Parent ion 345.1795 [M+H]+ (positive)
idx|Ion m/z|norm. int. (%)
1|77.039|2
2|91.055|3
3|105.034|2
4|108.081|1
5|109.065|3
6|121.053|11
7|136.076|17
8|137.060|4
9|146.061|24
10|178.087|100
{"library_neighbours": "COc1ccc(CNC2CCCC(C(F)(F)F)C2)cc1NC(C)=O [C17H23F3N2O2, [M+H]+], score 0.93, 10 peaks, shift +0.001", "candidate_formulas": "C17H23F3N2O2 (+3.1 ppm), C12H24N8O2S (-6.0 ppm), C14H30ClFN2O2S (+6.3 ppm), C18H29ClO4 (-9.3 ppm); 49 CHNOPSFCl formulas within 10 ppm", "formula": "C17H23F3N2O2", "smiles": "COc1ccc(CNC2CCC(C(F)(F)F)CC2)cc1NC(C)=O", "name": "N-[2-methoxy-5-({[4-(trifluoromethyl)cyclohexyl]amino}methyl)phenyl]acetamide", "instrument": "Bruker timsTOF Pro 2", "collision_energy": "40 eV", "ccs": "183.6"}
